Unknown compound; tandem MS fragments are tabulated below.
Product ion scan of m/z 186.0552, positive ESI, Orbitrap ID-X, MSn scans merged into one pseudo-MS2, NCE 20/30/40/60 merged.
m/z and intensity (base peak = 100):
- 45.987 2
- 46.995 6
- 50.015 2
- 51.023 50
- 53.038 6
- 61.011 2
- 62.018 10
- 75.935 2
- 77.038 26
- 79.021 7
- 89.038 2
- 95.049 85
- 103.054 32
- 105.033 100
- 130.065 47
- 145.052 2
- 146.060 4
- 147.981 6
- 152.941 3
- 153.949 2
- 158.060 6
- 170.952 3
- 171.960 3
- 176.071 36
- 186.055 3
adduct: [M+H-H2O]+
formula: C11H9NO3
smiles: Cc1nc(C(=O)O)c(-c2ccccc2)o1
